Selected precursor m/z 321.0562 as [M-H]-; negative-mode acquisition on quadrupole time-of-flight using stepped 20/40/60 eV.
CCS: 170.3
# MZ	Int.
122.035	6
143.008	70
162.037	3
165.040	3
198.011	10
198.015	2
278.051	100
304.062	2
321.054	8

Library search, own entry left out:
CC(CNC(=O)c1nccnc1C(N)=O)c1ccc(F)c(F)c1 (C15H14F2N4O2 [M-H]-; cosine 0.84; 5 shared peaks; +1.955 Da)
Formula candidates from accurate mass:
C6H14Cl2F2N8O (-0.3 ppm), C14H12ClFN4O2 (+0.6 ppm), C10H20ClFO6S (-5.7 ppm), C14H15ClN4OS (-6.3 ppm); 95 CHNOPSFCl formulas within 10 ppm
Which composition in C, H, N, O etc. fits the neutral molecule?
C14H12ClFN4O2
Which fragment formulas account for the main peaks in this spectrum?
278.051 C13H10ClFN3O-, 143.008 C7H5ClF-, 122.035 C5H4N3O-
Structure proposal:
NC(=O)c1nccnc1C(=O)NCCc1ccc(F)cc1Cl
